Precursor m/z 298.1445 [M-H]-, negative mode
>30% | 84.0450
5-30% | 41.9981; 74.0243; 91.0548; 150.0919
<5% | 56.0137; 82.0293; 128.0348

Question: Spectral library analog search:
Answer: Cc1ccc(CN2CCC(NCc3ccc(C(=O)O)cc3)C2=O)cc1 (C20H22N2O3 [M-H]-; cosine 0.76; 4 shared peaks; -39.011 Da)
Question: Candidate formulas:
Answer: C18H21NO3 (-1.2 ppm), C13H22ClN5O (+1.6 ppm), C11H18FN7O2 (+3.9 ppm), C13H24F3NOS (-4.3 ppm); 14 CHNOPSFCl formulas within 5 ppm
Question: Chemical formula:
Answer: C18H21NO3
Question: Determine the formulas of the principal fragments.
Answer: 150.0919 C9H12NO-; 91.0548 C7H7-; 84.0450 C4H6NO-; 74.0243 C2H4NO2-; 41.9981 CNO-
Question: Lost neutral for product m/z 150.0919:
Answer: C9H8O2
Question: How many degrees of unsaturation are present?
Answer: 9
Question: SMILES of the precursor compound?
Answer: O=C(C1CC2C=CC1C2)N(CCc1ccccc1)CC(=O)O
Question: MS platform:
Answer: Orbitrap ID-X
Question: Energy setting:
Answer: NCE 60%
